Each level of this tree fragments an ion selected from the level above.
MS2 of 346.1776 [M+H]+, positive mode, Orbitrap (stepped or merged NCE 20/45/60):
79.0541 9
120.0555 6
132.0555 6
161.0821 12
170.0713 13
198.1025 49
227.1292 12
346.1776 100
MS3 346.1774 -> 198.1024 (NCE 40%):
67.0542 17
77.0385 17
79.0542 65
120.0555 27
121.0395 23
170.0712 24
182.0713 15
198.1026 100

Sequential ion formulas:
C19H20N7+ -(C7H8N4)-> C12H12N3+
1. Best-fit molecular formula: C19H19N7
2. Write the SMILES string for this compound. Cn1c(N2CCC3CN(c4ccc(C#N)cn4)CC32)nc2cccnc21
3. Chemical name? 6-(1-{3-methyl-3H-imidazo[4,5-b]pyridin-2-yl}-octahydropyrrolo[2,3-c]pyrrol-5-yl)pyridine-3-carbonitrile
